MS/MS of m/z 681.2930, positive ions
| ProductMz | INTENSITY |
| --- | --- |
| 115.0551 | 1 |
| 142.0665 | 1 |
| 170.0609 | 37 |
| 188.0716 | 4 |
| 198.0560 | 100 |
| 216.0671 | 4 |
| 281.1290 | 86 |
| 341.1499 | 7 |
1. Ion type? [2M+H]+
2. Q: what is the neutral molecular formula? C19H20N2O4
3. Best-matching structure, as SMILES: COC(=O)C1(C)CCCN1C(=O)c1ccc(Oc2ccccc2)cn1
4. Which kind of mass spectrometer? Bruker timsTOF Pro 2
5. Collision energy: 60 eV
6. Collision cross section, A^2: 251.4
